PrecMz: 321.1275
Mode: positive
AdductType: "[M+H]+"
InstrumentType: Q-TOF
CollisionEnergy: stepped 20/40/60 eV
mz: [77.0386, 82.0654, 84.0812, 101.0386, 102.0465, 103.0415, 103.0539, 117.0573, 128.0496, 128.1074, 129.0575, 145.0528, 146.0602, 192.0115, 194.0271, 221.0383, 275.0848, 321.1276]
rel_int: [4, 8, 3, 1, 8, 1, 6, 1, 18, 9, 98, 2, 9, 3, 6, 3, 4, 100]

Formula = C16H20N2O3S
Name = 5-{[3-(ethoxymethyl)pyrrolidin-1-yl]sulfonyl}quinoline
Smiles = CCOCC1CCN(S(=O)(=O)c2cccc3ncccc23)C1
